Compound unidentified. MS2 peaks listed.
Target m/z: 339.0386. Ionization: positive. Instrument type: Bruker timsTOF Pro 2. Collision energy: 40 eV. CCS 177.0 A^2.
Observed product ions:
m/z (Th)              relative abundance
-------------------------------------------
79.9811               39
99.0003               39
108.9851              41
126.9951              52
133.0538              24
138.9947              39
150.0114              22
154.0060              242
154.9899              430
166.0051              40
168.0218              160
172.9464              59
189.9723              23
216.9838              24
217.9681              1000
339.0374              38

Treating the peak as [M+H]+ leaves a neutral of 339.0386 - 1.0073 = 338.0313 Da.
formula_candidates=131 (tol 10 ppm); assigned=C12H13ClF2N2O3S; error=+2.9 ppm; rdbe=6
Key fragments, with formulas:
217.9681 C7H5ClNO3S+, loss of C5H9F2N
172.9464 C6H2ClO2S+, loss of C6H12F2N2O
166.0051 C8H5ClNO+, loss of C4H9F2NO2S
154.0060 C7H5ClNO+, loss of C5H9F2NO2S
138.9947 C7H4ClO+, loss of C5H10F2N2O2S
79.9811 H2NO2S+, loss of C12H12ClF2NO
Annotation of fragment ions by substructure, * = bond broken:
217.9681 *C(=O)c1ccc(S(N)(=O)=O)c(Cl)c1
172.9464 *c1ccc(S(*)(=O)=O)c(Cl)c1
138.9947 *C(=O)c1ccc(*)c(Cl)c1
79.9811 *S(N)(=O)=O
Our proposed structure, NS(=O)(=O)c1ccc(C(=O)N2CC(CC(F)F)C2)cc1Cl, matches the formula C12H13ClF2N2O3S.
